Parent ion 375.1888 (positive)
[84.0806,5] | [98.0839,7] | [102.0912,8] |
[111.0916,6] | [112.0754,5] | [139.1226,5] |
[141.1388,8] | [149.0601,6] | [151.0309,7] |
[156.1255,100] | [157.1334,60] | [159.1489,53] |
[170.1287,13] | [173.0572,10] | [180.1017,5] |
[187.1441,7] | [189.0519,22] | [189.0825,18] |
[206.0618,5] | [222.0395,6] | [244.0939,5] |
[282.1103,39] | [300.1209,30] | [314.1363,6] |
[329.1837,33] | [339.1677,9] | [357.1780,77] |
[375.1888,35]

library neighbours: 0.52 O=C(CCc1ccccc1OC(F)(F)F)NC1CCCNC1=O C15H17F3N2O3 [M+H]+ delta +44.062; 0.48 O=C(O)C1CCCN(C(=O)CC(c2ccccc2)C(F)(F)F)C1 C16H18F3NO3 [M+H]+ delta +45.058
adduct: [M+H]+
neutral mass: 374.1817
candidate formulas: C18H25F3N2O3 (-0.5 ppm), C13H23FN8O4 (-3.0 ppm), C16H30F3O4P (-5.0 ppm); 36 CHNOPSFCl formulas within 5 ppm
formula: C18H25F3N2O3
neutral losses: H2O (water) to 357.1780
smiles: CC(O)CN1CCN(C(=O)C(C)(O)c2ccccc2C(F)(F)F)CC1C
instrument: Orbitrap ID-X
collision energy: NCE 30%
